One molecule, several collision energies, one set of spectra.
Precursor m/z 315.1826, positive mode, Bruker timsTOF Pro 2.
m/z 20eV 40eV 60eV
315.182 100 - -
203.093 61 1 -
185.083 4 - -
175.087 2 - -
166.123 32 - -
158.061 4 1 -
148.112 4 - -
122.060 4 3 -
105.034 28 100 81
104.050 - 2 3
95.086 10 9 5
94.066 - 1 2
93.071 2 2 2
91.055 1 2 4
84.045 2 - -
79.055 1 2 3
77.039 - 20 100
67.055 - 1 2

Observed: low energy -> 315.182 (C17H23N4O2+) base peak; high energy -> 77.039 (C6H5+) base peak.
1. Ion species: [M+H]+
2. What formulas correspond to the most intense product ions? 203.093 C10H11N4O+, 105.034 C7H5O+, 95.086 C7H11+, 77.039 C6H5+
3. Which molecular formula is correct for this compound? C17H22N4O2
4. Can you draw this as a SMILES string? O=C(NCc1cn(C2CCCCCC2O)nn1)c1ccccc1
5. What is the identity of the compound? rac-N-({1-[(1R,2R)-2-hydroxycycloheptyl]-1H-1,2,3-triazol-4-yl}methyl)benzamide
